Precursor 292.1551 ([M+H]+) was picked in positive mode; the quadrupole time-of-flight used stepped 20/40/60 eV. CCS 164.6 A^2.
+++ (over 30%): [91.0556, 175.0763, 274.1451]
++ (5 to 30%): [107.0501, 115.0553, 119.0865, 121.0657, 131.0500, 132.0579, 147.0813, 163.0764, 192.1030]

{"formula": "C16H21NO4", "smiles": "COc1ccccc1CC(CNC(=O)C1CCC1)C(=O)O"}
